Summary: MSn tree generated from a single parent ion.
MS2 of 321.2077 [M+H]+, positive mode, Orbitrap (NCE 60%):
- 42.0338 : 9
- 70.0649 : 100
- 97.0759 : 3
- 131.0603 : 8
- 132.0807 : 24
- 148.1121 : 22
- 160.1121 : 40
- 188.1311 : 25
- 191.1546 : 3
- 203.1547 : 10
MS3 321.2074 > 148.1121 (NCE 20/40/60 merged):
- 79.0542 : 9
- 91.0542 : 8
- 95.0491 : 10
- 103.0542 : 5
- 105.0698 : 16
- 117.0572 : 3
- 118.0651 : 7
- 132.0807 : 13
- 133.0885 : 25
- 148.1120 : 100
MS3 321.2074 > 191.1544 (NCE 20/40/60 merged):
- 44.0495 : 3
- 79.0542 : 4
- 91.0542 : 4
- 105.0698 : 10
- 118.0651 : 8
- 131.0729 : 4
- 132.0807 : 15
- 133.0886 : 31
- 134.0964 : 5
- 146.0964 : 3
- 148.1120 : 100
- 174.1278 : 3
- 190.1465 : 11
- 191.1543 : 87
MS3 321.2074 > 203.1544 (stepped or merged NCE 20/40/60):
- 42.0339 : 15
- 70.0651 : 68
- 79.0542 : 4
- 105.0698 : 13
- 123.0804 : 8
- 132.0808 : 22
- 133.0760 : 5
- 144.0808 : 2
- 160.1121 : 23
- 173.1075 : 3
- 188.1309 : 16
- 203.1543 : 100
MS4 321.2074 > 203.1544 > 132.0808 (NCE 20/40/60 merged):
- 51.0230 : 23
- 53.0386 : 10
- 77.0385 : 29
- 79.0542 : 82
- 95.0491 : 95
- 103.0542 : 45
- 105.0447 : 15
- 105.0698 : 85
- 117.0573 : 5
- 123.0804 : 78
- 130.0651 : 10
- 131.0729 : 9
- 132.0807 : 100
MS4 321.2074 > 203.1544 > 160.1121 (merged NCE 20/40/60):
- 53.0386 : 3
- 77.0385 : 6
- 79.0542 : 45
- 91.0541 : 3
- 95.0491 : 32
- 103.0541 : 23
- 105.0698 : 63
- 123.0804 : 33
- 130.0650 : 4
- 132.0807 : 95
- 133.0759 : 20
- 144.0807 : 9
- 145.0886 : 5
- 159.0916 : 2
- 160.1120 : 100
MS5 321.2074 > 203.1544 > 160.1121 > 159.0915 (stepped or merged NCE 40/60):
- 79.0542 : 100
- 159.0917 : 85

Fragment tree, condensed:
C20H25N4+ -(C10H11N3)-> C10H14N+
C20H25N4+ -(C8H6N2)-> C12H19N2+
C20H25N4+ -(C7H6N2)-> C13H19N2+ -(C4H9N)-> C9H10N+
C20H25N4+ -(C7H6N2)-> C13H19N2+ -(C2H5N)-> C11H14N+
What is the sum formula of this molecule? C20H24N4. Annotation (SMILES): Cc1ccc(N2CCN(Cc3nc4ccccc4[nH]3)CC2)cc1C.
